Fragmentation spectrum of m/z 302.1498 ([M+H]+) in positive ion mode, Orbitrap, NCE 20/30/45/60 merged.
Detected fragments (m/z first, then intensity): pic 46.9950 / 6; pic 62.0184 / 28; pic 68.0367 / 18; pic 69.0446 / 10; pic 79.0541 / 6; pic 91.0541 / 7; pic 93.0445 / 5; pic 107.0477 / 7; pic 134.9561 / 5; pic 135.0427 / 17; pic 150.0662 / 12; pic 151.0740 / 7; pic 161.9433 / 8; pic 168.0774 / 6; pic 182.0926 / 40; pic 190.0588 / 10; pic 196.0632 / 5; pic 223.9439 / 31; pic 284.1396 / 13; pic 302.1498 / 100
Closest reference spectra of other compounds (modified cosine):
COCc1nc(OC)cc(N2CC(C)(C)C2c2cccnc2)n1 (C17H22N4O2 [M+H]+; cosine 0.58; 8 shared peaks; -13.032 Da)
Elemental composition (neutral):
C16H19N3O3
Can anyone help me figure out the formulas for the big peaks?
284.1396 C16H18N3O2+; 182.0926 C8H12N3O2+; 168.0774 C7H10N3O2+; 151.0740 C7H9N3O+; 150.0662 C7H8N3O+; 135.0427 C6H5N3O+; 107.0477 C5H5N3+; 91.0541 C7H7+
Can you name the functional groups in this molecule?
alcohol; methoxy; benzene ring; pyrimidine
Structure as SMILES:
COCc1nc(OC)cc(N2CC(O)(c3ccccc3)C2)n1
